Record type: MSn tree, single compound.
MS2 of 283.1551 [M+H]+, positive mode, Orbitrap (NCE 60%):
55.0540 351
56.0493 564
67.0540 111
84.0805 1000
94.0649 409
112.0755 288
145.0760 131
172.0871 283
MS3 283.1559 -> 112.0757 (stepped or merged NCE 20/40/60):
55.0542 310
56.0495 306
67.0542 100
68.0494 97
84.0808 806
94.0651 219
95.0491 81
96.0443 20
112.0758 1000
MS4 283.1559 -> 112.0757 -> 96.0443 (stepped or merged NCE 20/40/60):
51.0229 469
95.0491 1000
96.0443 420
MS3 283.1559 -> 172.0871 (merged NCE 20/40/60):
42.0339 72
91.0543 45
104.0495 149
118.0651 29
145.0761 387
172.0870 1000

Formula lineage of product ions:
C16H19N4O+ -(C10H9N3)-> C6H10NO+ -(CH4)-> C5H6NO+
C16H19N4O+ -(C6H9NO)-> C10H10N3+
Formula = C16H18N4O
Smiles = O=C(Nc1cnc(-c2ccccc2)nc1)C1CCNCC1
Name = N-(2-phenylpyrimidin-5-yl)piperidine-4-carboxamide
